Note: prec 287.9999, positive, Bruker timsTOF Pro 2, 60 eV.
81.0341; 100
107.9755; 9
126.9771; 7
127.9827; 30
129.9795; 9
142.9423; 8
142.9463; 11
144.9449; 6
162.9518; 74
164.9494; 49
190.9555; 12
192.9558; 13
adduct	[M+H]+
formula	C12H8Cl2FNO2
precursor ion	C12H9Cl2FNO2+
fragments	162.9518 C6H2Cl2F+, 127.9827 C6H2ClF+, 126.9771 C6HClF+, 107.9755 C6HCl+
groups	amide, benzene ring, furan, aryl fluoride, aryl chloride
smiles	O=C(NCc1ccco1)c1cc(F)c(Cl)cc1Cl
